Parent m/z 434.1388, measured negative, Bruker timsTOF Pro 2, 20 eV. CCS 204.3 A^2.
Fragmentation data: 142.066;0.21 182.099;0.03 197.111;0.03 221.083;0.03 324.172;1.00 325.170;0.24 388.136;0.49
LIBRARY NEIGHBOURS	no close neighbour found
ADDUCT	[M+HCOO]-
FORMULA	C19H23N3O4S
SMILES	CN(CC(=O)NC(C)(C)C)C(=O)CN1c2cccc3cccc(c23)S1(=O)=O
